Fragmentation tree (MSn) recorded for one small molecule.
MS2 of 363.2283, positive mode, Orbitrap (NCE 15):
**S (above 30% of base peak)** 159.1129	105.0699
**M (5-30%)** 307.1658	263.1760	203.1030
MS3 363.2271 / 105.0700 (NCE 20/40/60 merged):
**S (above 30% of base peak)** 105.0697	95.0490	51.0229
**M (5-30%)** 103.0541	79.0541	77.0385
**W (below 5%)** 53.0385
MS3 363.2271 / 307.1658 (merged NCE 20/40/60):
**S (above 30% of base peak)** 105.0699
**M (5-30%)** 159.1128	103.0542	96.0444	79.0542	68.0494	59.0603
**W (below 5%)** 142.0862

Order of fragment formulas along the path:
C20H31N2O4+, minus C12H22N2O4 gives C8H9+
C20H31N2O4+, minus C4H8 gives C16H23N2O4+
Q: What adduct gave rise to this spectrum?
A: [M+H]+
Q: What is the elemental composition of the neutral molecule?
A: C20H30N2O4
Q: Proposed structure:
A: CCOC(=O)C1CN(C(=O)OC(C)(C)C)CC1NC(C)c1ccccc1
